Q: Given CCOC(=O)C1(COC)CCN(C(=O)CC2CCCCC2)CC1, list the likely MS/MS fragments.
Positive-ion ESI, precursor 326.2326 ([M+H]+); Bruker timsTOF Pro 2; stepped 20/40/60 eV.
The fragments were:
79.055 | 0.021 <C6H7+>
81.058 | 0.024 <C5H7N+>
94.066 | 0.022 <C6H8N+>
96.081 | 0.336 <C6H10N+>
97.102 | 0.109 <C7H13+>
98.099 | 0.026
124.076 | 0.076 <C7H10NO+>
125.097 | 0.024 <C8H13O+>
128.108 | 0.124 <C7H14NO+>
142.087 | 0.163 <C7H12NO2+>
156.102 | 0.396 <C8H14NO2+>
170.118 | 0.173 <C9H16NO2+>
202.145 | 1.000 <C10H20NO3+>
252.197 | 0.020 <C15H26NO2+>
326.234 | 0.526 <C18H32NO4+>
